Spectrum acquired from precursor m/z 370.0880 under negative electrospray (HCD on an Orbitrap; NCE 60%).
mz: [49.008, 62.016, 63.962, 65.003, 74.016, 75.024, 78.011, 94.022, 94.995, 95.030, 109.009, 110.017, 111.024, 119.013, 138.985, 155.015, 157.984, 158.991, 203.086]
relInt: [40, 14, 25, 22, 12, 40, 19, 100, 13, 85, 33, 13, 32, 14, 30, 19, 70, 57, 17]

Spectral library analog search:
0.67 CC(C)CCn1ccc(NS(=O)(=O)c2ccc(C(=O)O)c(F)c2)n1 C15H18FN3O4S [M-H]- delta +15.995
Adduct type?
[M-H]-
What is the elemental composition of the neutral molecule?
C15H18FN3O5S
Label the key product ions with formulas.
95.030 C6H4F-, 94.022 C6H3F-, 75.024 C6H3-
What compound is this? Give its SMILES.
c1(NS(=O)(=O)c2ccc(C(=O)O)c(F)c2)c(C)nn(CCOC)c1C
